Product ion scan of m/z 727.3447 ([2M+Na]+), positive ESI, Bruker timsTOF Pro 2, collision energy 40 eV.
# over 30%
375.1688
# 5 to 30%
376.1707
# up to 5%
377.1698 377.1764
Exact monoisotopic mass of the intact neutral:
352.1787
Elemental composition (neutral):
C21H24N2O3
Key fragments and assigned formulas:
375.1688 C21H24N2NaO3+
Rings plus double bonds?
11
